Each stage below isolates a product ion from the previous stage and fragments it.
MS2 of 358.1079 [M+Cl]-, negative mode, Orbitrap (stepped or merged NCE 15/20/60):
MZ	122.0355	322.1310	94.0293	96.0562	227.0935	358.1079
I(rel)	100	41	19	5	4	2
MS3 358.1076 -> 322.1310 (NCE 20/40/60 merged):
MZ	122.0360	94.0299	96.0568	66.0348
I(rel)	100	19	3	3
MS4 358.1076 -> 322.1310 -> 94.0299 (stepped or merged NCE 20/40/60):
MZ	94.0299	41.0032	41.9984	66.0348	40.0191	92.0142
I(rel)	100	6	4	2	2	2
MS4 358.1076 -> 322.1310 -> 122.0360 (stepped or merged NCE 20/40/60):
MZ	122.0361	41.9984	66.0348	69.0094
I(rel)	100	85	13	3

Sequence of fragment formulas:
C17H17ClN5O2- -(ClH)-> C17H16N5O2- -(C12H12N4O)-> C5H4NO-
C17H17ClN5O2- -(ClH)-> C17H16N5O2- -(C12H12N2O)-> C5H4N3O-
Formula	C17H17N5O2
Smiles	Cc1cn[nH]c1NC(=O)Nc1ccc(Cn2ccccc2=O)cc1
